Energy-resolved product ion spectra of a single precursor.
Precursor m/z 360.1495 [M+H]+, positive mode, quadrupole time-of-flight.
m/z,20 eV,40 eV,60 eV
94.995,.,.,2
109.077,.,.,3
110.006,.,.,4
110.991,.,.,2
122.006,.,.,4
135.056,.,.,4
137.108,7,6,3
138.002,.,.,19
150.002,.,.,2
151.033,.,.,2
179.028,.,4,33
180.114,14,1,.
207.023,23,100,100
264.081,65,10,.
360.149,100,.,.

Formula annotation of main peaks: 264.081 C12H14N3O2S+; 180.114 C9H14N3O+; 179.028 C8H7N2OS+. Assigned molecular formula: C17H21N5O2S. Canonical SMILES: Cc1cc(C)n(CCCNC(=O)c2sc3ncn(C)c(=O)c3c2C)n1.
